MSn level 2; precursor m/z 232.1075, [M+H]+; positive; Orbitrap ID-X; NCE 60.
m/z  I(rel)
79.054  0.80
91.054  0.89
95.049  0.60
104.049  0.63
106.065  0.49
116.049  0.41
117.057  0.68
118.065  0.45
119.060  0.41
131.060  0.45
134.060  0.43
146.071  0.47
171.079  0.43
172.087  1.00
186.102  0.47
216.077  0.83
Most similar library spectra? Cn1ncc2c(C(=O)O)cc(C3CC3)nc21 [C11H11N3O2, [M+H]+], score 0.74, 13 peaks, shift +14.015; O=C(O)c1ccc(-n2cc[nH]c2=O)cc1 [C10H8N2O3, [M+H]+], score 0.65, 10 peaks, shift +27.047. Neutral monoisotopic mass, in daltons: 231.1008. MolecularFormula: C12H13N3O2. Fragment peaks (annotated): 216.077 C11H10N3O2+; 186.102 C11H12N3+; 172.087 C10H10N3+; 146.071 C8H8N3+; 131.060 C8H7N2+. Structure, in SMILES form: Cc1nn(C)c2nc(C3CC3)cc(C(=O)O)c12.
